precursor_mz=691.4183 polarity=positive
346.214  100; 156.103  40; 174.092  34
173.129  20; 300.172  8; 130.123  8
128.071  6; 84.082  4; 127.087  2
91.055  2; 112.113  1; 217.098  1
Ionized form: [2M+H]+
Elemental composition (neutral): C19H27N3O3
SMILES: CCOC1CCN(C(=O)NC2CC(=O)N(Cc3ccccc3)C2)CC1
MS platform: Bruker timsTOF Pro 2
Collision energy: 40 eV
CCS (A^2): 266.2
